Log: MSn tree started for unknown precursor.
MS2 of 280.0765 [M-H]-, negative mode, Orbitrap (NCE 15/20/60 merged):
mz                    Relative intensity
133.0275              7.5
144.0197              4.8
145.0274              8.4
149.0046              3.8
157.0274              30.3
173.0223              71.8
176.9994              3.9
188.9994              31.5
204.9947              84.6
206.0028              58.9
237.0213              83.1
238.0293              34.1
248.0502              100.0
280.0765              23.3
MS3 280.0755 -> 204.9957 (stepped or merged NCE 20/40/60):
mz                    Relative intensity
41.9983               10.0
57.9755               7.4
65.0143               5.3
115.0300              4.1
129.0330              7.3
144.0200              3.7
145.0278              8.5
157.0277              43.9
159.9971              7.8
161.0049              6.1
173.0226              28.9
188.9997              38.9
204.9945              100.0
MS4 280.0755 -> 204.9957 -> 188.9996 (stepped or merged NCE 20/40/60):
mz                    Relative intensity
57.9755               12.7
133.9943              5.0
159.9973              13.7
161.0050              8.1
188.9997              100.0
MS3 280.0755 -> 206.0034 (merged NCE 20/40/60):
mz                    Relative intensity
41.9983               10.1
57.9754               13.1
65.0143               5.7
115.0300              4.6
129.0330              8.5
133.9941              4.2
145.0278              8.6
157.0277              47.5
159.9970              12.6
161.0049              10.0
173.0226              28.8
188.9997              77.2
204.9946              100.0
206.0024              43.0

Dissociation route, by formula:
C12H14N3O3S- -(C4H10O)-> C8H4N3O2S-
Question: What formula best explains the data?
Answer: C12H15N3O3S
Question: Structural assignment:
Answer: CCC[S+]([O-])c1ccc2nc(NC(=O)OC)[nH]c2c1
Question: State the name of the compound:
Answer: Ricobendazole
